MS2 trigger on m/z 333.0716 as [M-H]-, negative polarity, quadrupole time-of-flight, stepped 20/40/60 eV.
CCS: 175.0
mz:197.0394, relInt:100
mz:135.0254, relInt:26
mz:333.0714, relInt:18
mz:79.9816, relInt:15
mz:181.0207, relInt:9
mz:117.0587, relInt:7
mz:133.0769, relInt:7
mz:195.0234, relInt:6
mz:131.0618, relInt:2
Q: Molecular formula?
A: C16H15FN2O3S
Q: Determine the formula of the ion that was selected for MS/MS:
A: C16H14FN2O3S-
Q: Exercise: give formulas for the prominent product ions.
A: 195.0234 C8H7N2O2S-; 135.0254 C8H4FO-; 117.0587 C8H7N-; 79.9816 H2NO2S-
Q: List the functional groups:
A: amide; sulfonamide; benzene ring; aryl fluoride
Q: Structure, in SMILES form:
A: NS(=O)(=O)c1ccc2c(c1)N(C(=O)Cc1ccccc1F)CC2
